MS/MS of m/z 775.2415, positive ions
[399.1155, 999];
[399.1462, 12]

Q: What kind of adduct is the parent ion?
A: [2M+Na]+
Q: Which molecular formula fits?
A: C19H21FN2O3S
Q: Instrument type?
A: Bruker timsTOF Pro 2
Q: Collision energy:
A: 40 eV
Q: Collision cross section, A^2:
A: 260.5
